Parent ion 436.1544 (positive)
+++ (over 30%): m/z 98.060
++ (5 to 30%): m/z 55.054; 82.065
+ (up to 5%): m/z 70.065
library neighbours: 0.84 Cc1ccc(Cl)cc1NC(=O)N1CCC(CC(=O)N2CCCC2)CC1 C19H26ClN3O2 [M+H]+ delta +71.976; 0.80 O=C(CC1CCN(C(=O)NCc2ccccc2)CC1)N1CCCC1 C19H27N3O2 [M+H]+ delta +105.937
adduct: [M+H]+
neutral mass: 435.1464
formula: C20H25N3O6S
fragments: 98.060 C5H8NO+; 82.065 C5H8N+; 70.065 C4H8N+; 55.054 C4H7+
diagnostic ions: 70.065 = pyrrolinium (proline/pyrrolidine immonium)
groups: ester; amide; sulfonamide; benzene ring; piperidine; pyrrolidine
smiles: CCOC(=O)C1CCN(S(=O)(=O)c2ccc3onc(C(=O)N4CCCC4)c3c2)CC1
name: ETHYL 1-{[3-(PYRROLIDINE-1-CARBONYL)-1,2-BENZOXAZOL-5-YL]SULFONYL}PIPERIDINE-4-CARBOXYLATE
instrument: Orbitrap ID-X
collision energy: NCE 60
